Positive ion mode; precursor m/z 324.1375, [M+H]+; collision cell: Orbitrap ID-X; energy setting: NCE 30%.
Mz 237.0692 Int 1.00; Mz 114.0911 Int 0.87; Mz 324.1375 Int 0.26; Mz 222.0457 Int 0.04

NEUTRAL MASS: 323.1304
CANDIDATE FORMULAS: C15H21N3O3S (-0.4 ppm), C9H20F3N3O6 (-0.6 ppm), C10H21F4N3O2S (+3.6 ppm); 19 CHNOPSFCl formulas within 5 ppm
FORMULA: C15H21N3O3S
PRECURSOR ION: C15H22N3O3S+
FRAGMENTS: 237.0692 C11H13N2O2S+, 222.0457 C10H10N2O2S+, 114.0911 C6H12NO+
GROUPS: methoxy, tertiary amine, benzene ring, morpholine, thiazole
SMILES: COc1ccc(OC)c2sc(NCCN3CCOCC3)nc12
NAME: 4,7-dimethoxy-N-(2-morpholinoethyl)benzo[d]thiazol-2-amine
